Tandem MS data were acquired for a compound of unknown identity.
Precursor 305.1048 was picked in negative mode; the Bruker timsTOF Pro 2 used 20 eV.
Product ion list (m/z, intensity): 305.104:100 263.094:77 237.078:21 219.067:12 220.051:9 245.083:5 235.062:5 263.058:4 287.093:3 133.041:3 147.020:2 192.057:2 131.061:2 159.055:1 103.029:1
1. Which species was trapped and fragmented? [M-H]-
2. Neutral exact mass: 306.1117
3. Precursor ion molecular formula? C17H13N4O2-
4. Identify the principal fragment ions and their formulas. 287.093 C17H11N4O-, 263.094 C15H11N4O-, 263.058 C14H7N4O2-, 245.083 C15H9N4-, 237.078 C13H9N4O-, 235.062 C13H7N4O-, 220.051 C13H6N3O-, 219.067 C13H7N4-
5. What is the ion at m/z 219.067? C13H7N4-
6. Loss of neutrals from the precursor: H2O (water) to 287.093
7. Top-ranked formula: C17H14N4O2
8. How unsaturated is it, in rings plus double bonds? 13
9. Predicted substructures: amide; lactam; nitrile; benzene ring; pyridine
10. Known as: 6-(2-methyl-4-oxo-2,3,4,5-tetrahydro-1H-1,5-benzodiazepine-1-carbonyl)pyridine-3-carbonitrile
11. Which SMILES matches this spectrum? CC1CC(=O)Nc2ccccc2N1C(=O)c1ccc(C#N)cn1
